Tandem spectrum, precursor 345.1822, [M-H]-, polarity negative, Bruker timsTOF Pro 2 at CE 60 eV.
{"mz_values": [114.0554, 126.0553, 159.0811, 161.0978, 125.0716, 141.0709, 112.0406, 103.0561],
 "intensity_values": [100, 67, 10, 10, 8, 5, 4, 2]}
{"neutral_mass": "346.1893", "formula": "C19H26N2O4", "smiles": "O=C(CN1CCCC1C(=O)O)NCC1(c2ccccc2)CCOCC1", "name": "1-({[(4-phenyloxan-4-yl)methyl]carbamoyl}methyl)pyrrolidine-2-carboxylic acid"}
